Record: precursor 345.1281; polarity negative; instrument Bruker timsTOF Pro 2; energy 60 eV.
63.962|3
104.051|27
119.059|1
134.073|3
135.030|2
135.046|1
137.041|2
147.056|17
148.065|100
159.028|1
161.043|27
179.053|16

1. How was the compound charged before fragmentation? [M-H]-
2. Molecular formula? C18H22N2O3S
3. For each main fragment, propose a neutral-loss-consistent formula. 148.065 C8H8N2O-; 147.056 C8H7N2O-; 104.051 C7H6N-
4. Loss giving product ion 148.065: C10H13O2S
5. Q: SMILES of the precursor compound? c1ccc(CC)c(S(=O)(=O)Nc2ccc(CC(N)=O)cc2)c1CC
